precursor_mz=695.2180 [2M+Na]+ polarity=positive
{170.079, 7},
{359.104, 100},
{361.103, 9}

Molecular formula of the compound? C16H20N2O4S. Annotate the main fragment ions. 170.079 C6H13NNaO3+. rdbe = 8. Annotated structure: COCC(C)(CC(=O)O)NC(=O)CCc1nc2ccccc2s1. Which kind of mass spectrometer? Bruker timsTOF Pro 2. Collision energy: 40 eV. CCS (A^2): 250.1.
